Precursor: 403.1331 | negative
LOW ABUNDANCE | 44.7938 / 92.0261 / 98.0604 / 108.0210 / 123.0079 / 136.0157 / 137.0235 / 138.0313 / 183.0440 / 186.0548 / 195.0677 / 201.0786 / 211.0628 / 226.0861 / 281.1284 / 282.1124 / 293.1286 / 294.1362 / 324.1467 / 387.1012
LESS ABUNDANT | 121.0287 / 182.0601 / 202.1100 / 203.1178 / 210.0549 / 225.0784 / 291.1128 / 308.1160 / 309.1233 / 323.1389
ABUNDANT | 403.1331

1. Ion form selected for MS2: [M-H]-
2. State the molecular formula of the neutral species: C20H24N2O5S
3. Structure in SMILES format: COc1ccc(S(=O)(=O)Nc2ccc(C)c(N3CCCCC3=O)c2)c(OC)c1
4. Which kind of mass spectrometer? Orbitrap ID-X
5. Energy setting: merged NCE 20/60
